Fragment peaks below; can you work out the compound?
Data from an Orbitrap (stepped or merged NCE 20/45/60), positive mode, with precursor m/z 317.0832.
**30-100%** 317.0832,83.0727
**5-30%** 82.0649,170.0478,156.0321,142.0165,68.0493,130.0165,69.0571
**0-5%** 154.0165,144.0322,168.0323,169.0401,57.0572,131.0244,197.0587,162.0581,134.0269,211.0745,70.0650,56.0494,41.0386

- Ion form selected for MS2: [M+H]+
- Determine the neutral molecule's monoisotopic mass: 316.0761
- Which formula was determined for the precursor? C12H18ClN4O2S+
- Give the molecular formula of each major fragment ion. 170.0478 C7H9ClN3+, 83.0727 C5H9N+, 82.0649 C5H8N+
- Can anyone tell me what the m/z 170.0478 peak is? C7H9ClN3+
- Neutral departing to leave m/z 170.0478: C5H9NO2S
- What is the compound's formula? C12H17ClN4O2S
- Ring/double-bond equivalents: 6
- Functional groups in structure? aniline nitrogen; sulfonamide; pyrimidine; aryl chloride
- SMILES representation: O=S(=O)(C1CC1)N1CCCN(c2ncc(Cl)cn2)CC1
